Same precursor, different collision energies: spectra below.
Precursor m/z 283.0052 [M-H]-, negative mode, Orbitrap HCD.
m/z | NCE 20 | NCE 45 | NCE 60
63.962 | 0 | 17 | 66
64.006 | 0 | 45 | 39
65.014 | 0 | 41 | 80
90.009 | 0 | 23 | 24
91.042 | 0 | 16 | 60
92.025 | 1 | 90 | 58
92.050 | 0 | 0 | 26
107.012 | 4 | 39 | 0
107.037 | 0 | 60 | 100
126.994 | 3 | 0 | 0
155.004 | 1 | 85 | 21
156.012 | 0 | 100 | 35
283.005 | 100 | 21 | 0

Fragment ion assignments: 156.012 C6H6NO2S-; 92.050 C6H6N-; 92.025 C4H2N3-; 91.042 C6H5N-; 90.009 C4N3-; 63.962 O2S-. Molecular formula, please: C10H9ClN4O2S. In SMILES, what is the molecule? N(c1cncc(Cl)n1)S(=O)(=O)c1ccc(N)cc1. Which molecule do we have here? Sulfaclozine.
